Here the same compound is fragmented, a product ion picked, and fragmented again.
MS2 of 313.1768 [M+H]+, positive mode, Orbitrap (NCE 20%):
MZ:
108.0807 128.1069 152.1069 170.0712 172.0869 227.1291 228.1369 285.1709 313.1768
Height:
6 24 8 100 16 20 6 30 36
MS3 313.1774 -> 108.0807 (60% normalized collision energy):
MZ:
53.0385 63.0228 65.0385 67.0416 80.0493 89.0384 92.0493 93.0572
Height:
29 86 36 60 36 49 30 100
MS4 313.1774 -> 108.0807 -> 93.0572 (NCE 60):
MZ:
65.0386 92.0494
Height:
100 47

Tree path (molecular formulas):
C16H21N6O+ -(C9H11N5O)-> C7H10N+ -(CH3)-> C6H7N+
Determine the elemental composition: C16H20N6O. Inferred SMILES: CC1CN(Cc2cn(-c3ccc4nc[nH]c4c3)nn2)CC(C)O1.
